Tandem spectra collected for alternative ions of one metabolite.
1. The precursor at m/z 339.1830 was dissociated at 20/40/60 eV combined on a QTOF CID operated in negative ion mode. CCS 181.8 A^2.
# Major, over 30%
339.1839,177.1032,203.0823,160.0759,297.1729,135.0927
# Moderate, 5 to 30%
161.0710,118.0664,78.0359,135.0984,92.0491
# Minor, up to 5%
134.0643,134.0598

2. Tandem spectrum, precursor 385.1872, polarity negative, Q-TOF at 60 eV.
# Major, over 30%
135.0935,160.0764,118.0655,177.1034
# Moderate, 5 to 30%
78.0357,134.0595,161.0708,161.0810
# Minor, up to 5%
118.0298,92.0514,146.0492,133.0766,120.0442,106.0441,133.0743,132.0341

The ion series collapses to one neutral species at 340.1903 from 339.1830 as [M-H]-, 340.1890 from 385.1872 as [M+HCOO]-.
1. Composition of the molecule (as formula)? C19H24N4O2
2. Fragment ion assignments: from the [M-H]- precursor, 297.1729 C17H21N4O-, 203.0823 C11H11N2O2-, 177.1032 C10H13N2O-, 160.0759 C10H10NO-, 135.0927 C8H11N2-
3. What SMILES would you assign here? N(C(C)=O)c1cccc(C(C)NC(=O)NC(CC)c2ccncc2)c1
